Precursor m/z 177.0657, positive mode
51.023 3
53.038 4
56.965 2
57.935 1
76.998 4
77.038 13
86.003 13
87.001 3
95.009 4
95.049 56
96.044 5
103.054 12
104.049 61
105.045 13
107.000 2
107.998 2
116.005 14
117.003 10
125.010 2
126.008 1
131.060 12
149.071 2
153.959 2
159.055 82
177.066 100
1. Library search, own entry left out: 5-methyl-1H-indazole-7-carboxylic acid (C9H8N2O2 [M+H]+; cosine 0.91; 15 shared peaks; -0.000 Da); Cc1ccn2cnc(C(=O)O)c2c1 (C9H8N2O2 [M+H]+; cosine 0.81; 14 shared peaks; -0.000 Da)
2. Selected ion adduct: [M+H]+
3. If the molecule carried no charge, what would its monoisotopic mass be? 176.0586
4. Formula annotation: C9H8N2O2
5. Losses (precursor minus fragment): H2O (water) to 159.055, CH2O2 (formic acid (or H2O + CO)) to 131.060
6. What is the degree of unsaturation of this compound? 7
7. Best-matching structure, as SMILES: Cc1ccc2[nH]nc(C(=O)O)c2c1
8. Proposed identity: 5-methyl-1h-indazole-3-carboxylic acid
9. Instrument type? Orbitrap ID-X
10. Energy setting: NCE 20/45/60 merged
